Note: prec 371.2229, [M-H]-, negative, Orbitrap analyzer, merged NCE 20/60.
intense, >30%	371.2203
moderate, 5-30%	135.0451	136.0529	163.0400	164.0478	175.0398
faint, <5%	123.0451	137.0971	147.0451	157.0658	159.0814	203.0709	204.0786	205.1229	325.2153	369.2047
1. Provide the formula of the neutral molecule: C23H32O4
2. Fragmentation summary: 164.0478 C9H8O3-; 163.0400 C9H7O3-; 136.0529 C8H8O2-
3. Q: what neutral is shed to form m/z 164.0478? C14H23O
4. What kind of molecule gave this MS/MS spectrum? Organic oxygen compounds > Organooxygen compounds > Carbonyl compounds
5. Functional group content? ketone, aldehyde, phenol, benzene ring
6. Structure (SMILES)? CC(=CCc1c(O)cc(C)c(C=O)c1O)CCC1(C)C(C)CCC(=O)C1C
7. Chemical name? LL-Z1272.Episilon
